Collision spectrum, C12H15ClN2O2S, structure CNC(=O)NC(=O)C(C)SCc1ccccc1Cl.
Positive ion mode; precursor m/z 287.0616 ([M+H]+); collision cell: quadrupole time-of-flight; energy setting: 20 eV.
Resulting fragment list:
m/z:75.056, ab:4, id:C2H7N2O+ | m/z:125.016, ab:100 | m/z:129.067, ab:10, id:C5H9N2O2+ | m/z:151.032, ab:3 | m/z:185.019, ab:84, id:C9H10ClS+ | m/z:230.041, ab:8, id:C10H13ClNOS+ | m/z:287.063, ab:3, id:C12H16ClN2O2S+
